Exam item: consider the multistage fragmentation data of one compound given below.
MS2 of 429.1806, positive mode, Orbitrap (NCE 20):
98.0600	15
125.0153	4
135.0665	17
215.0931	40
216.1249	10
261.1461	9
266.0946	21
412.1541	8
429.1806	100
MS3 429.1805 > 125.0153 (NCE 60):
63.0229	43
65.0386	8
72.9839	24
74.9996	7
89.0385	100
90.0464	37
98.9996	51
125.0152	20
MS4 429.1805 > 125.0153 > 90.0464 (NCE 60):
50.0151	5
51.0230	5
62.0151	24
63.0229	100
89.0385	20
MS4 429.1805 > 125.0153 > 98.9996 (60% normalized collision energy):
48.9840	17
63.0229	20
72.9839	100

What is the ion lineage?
C21H26ClN6O2+ -(C14H20N6O2)-> C7H6Cl+ -(Cl)-> C7H6+
C21H26ClN6O2+ -(C14H20N6O2)-> C7H6Cl+ -(C2H2)-> C5H4Cl+
{"adduct": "[M+H]+", "formula": "C21H25ClN6O2", "smiles": "NC1(C(=O)NC(CCO)c2ccc(Cl)cc2)CCN(c2ncnc3[nH]ccc23)CC1", "name": "capivasertib"}
